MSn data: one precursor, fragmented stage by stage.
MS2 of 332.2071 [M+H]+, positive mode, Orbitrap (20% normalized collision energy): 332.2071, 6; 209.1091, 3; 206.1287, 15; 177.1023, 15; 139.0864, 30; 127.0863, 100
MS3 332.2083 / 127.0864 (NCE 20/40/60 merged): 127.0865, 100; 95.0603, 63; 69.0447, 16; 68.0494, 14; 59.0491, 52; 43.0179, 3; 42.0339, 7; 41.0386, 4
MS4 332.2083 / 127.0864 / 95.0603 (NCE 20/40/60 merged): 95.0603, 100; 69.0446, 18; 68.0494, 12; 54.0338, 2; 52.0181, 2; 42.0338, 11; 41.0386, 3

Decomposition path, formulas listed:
C17H26N5O2+, minus C11H15N3O gives C6H11N2O+, minus CH4O gives C5H7N2+
{"formula": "C17H25N5O2", "smiles": "COCCn1cc(CNC(=O)c2cnn(C3CCCC3)c2C)cn1"}
